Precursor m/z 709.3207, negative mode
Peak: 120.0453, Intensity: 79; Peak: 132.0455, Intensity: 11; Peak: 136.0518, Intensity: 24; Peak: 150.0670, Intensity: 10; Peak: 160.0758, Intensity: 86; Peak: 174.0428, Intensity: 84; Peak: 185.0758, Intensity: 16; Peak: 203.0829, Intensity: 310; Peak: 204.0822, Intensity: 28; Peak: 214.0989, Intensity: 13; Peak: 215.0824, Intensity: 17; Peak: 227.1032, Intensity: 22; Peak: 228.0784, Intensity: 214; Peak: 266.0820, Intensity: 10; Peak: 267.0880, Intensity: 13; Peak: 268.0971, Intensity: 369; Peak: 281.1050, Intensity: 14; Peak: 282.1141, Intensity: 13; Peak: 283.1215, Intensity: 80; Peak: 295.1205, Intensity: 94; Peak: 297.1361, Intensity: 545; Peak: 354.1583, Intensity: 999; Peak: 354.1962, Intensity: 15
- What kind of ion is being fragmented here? [2M-H]-
- Theoretical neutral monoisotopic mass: 355.1644
- Which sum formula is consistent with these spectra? C18H21N5O3
- Precursor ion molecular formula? C36H41N10O6-
- Identify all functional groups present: amide; benzene ring; pyrazole
- Give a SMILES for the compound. CNC(=O)Cn1nc(NC(=O)c2cccc(C(=O)NC3CC3)c2)cc1C
- Instrument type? Bruker timsTOF Pro 2
- Energy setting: 60 eV
- CCS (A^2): 256.7
